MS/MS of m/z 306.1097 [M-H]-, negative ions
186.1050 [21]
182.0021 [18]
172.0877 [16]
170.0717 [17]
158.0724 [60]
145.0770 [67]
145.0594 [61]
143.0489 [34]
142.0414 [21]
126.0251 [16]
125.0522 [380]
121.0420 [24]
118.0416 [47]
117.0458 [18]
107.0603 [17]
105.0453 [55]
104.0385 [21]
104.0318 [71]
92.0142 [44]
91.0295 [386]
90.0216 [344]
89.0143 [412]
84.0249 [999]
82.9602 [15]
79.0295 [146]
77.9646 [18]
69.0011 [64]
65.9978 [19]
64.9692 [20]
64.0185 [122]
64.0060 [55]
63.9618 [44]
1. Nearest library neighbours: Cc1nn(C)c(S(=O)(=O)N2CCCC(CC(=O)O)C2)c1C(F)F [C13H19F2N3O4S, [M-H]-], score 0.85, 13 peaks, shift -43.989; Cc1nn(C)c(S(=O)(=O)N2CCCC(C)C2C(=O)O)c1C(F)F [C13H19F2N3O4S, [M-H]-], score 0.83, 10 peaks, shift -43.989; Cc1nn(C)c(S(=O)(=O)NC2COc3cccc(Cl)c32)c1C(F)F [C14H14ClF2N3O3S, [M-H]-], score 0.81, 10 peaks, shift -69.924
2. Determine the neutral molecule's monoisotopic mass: 307.1166
3. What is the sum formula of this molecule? C12H19F2N3O2S
4. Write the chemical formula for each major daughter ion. 145.0594 C6H7F2N2-; 125.0522 C6H6FN2-; 91.0295 C5H3N2-
5. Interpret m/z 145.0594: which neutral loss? C6H11NO2S
6. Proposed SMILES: C1(CC)(CNS(=O)(=O)c2c(C(F)F)c(C)nn2C)CC1
7. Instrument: Bruker timsTOF Pro 2
8. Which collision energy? 60 eV
9. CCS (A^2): 164.4
